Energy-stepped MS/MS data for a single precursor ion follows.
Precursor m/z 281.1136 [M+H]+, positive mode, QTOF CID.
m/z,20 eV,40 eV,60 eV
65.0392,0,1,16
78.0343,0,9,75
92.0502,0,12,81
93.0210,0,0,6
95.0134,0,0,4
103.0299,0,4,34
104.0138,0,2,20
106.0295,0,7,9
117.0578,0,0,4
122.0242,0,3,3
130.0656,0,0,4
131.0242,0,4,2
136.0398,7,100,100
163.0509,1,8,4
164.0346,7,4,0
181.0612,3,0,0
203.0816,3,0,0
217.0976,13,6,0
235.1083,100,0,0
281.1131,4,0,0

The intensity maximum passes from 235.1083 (C12H15N2O3+) at low energy to 136.0398 (C7H6NO2+) at high energy.
formula: C13H16N2O5
smiles: CCCC(NC(=O)c1cccc(C(=O)OC)n1)C(=O)O
name: 2-{[6-(methoxycarbonyl)pyridin-2-yl]formamido}pentanoic acid
